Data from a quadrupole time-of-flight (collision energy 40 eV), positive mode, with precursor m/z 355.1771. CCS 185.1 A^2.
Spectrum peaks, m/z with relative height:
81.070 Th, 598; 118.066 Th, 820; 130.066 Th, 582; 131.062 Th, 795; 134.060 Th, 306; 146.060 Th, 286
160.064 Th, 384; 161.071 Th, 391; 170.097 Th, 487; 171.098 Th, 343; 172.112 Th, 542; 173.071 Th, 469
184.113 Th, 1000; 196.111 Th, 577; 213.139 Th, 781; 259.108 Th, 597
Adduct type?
[M+H]+
Which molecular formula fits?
C19H22N4O3
Proposed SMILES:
C1(n2cc(C(=O)N3CC4(CCCC4)c4ccccc43)nn2)COCC1O
